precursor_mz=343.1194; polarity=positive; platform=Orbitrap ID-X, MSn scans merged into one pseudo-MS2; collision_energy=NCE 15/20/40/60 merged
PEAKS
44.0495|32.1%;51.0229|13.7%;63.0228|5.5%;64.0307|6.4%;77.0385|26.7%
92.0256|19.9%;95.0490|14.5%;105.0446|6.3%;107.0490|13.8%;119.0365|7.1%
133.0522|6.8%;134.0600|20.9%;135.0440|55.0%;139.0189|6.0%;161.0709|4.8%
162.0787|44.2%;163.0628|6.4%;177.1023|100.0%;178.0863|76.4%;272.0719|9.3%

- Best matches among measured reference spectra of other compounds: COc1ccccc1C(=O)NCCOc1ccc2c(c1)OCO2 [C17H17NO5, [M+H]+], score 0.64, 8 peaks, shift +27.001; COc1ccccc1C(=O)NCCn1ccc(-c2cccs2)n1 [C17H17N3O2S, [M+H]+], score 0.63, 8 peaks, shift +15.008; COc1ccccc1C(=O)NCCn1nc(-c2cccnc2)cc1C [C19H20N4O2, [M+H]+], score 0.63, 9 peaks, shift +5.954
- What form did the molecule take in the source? [M+H]+
- Formula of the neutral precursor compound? C17H15FN4O3
- Fragment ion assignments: 178.0863 C10H12NO2+, 135.0440 C8H7O2+, 134.0600 C8H8NO+, 107.0490 C7H7O+, 95.0490 C6H7O+, 77.0385 C6H5+, 63.0228 C5H3+, 44.0495 C2H6N+
- Are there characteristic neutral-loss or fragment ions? 135.0440 = methylenedioxybenzyl or methoxybenzoyl, 77.0385 = phenyl
- What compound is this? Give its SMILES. COc1ccccc1C(=O)NCCn1nnc2ccc(F)cc2c1=O
